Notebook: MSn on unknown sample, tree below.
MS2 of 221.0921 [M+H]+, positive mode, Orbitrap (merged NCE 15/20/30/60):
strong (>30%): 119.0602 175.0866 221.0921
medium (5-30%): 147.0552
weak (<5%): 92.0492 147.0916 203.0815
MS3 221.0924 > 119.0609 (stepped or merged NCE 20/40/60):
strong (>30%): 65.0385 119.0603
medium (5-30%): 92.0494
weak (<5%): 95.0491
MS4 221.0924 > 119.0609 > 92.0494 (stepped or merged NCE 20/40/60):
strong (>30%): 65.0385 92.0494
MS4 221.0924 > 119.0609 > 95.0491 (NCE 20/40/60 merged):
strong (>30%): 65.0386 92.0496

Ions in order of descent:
C11H13N2O3+ -(C4H6O3)-> C7H7N2+ -(CHN)-> C6H6N+
{"formula": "C11H12N2O3", "smiles": "CCn1c(=O)n(CC(=O)O)c2ccccc21"}
